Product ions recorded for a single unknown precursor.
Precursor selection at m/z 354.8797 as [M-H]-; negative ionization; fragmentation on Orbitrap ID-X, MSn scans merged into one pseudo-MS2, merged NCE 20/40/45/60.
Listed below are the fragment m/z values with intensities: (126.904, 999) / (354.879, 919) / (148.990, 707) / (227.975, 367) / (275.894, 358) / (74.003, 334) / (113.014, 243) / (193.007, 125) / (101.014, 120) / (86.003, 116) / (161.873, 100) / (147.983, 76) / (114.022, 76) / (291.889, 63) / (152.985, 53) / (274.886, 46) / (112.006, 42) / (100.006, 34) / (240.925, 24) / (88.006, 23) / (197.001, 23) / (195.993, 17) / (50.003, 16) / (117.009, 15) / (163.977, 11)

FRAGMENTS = 275.894 C7H2ClIN2-, 227.975 C8H5ClN2O2S-, 193.007 C8H5N2O2S-, 148.990 C7H2ClN2-, 147.983 C7HClN2-, 126.904 I-, 114.022 C7H2N2-, 113.014 C7HN2-
NEUTRAL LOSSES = I (an iodine radical) to 227.975
FORMULA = C8H6ClIN2O2S
GROUPS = sulfone; benzene ring; imidazole; aryl chloride
SMILES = CS(=O)(=O)c1nc2cc(I)c(Cl)cc2[nH]1
